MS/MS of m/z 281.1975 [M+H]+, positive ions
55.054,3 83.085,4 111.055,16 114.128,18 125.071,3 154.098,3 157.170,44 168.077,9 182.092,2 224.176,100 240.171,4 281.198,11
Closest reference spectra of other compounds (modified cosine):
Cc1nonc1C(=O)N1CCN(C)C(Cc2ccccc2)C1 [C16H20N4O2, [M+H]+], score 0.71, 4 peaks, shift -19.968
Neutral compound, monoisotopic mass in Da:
280.1899
Molecular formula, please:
C14H24N4O2
Assigned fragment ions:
240.171 C12H22N3O2+, 224.176 C12H22N3O+, 168.077 C7H10N3O2+, 157.170 C9H21N2+, 154.098 C7H12N3O+, 114.128 C7H16N+, 111.055 C5H7N2O+, 83.085 C6H11+
Functional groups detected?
amide, tertiary amine, piperazine
2D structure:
Cc1nonc1CC(=O)N1CCN(C)CC1CC(C)C
Which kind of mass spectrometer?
Orbitrap ID-X
Which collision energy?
NCE 30
